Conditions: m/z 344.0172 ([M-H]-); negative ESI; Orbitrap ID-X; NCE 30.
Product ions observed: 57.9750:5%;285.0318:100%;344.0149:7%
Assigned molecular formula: C15H11N3O3S2
In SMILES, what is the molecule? O=C(Nc1nncs1)c1ccc(S(=O)(=O)c2ccccc2)cc1
